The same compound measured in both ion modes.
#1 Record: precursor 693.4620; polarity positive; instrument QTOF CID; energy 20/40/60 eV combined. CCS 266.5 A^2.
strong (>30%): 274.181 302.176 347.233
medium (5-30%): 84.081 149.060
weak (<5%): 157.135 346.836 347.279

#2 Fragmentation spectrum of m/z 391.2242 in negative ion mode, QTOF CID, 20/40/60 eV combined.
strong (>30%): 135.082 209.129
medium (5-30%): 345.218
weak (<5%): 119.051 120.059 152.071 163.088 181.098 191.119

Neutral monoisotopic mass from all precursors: 346.2274 from 693.4620 as [2M+H]+; 346.2260 from 391.2242 as [M+HCOO]-.
{"formula": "C20H30N2O3", "fragments": "from the [M+HCOO]- precursor, 345.218 C20H29N2O3-; 209.129 C11H17N2O2-; 135.082 C9H11O-", "smiles": "N(C(=O)CCOc1ccc(C(C)C)cc1)C1(C(=O)NCC)CCCC1"}
